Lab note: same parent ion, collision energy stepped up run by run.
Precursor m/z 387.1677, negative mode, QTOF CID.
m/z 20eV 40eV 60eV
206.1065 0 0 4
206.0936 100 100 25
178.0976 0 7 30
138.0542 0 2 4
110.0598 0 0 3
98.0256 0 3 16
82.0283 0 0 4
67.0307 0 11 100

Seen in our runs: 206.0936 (C10H12N3O2-) tops the low-energy scan, 67.0307 (C3H3N2-) tops the high-energy scan.
What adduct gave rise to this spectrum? [M+HCOO]-
Exercise: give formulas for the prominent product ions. 206.0936 C10H12N3O2-, 178.0976 C9H12N3O-, 98.0256 C4H4NO2-, 67.0307 C3H3N2-
Molecular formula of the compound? C18H22N4O3
Structure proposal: COc1ccc(N2CC(C(=O)NCCCn3cccn3)CC2=O)cc1
